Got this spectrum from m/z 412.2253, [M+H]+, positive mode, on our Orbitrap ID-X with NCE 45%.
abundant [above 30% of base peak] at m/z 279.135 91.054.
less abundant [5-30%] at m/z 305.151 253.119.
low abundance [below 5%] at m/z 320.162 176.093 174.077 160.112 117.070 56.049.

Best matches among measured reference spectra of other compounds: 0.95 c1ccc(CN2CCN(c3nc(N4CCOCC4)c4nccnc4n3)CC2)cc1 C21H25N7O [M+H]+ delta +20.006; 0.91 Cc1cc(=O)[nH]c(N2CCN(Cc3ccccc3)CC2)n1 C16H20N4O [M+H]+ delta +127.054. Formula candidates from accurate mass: C15H34ClN7O2S (-0.7 ppm), C24H25N7 (+2.1 ppm), C18H35F2N3OS2 (-2.3 ppm), C20H30F5NO2 (-4.0 ppm); 36 CHNOPSFCl formulas within 5 ppm. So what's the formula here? C24H25N7. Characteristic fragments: 91.054 = benzyl/tropylium. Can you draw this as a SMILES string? c1ccc(CNc2nc(N3CCN(Cc4ccccc4)CC3)nc3nccnc23)cc1. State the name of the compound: N-benzyl-2-(4-benzylpiperazin-1-yl)pteridin-4-amine.
